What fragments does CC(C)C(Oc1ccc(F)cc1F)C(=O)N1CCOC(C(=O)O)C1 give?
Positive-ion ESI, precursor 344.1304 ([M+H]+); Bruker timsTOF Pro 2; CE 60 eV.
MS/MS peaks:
30-100%: 69.034 [C4H5O+] 86.060 [C4H8NO+] 101.020 [C5H3F2+] 129.015 [C6H3F2O+]
5-30%: 68.050 [C4H6N+] 84.045 [C4H6NO+] 113.020 [C6H3F2+] 115.037 130.052 [C5H8NO3+] 132.066 [C5H10NO3+] 143.031 [C7H5F2O+]
0-5%: 70.028 [C3H4NO+] 82.029 83.049 [C5H7O+] 95.029 [C6H4F+] 109.044 [C7H6F+] 112.041 131.031 [C6H5F2O+] 154.088 157.046
CCS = 172.1
